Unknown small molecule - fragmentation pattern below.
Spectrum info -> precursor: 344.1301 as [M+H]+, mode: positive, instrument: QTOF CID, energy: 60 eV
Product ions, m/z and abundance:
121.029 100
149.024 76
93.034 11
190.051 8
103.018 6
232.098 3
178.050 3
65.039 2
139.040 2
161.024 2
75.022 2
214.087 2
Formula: C19H18FNO4
Smiles: c1cc(F)ccc1OC1CCN(C(=O)c2cccc(C(=O)O)c2)CC1
